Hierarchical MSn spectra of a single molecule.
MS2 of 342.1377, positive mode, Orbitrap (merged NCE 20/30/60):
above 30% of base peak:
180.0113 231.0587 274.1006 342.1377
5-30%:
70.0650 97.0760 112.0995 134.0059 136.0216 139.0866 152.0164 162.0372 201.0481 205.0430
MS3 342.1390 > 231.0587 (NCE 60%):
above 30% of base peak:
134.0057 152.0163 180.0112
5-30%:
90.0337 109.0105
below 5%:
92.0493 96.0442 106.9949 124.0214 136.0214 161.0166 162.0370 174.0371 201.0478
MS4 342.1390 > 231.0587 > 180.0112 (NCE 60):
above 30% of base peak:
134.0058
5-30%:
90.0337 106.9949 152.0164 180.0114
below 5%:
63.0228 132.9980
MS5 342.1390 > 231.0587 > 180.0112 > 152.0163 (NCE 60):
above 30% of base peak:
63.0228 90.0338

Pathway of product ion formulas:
C17H20N5OS+ -(C5H9N3)-> C12H11N2OS+
{"adduct": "[M+H]+", "formula": "C17H19N5OS", "smiles": "O=C(c1nc2ccccc2s1)N1CCN(CCn2cccn2)CC1"}
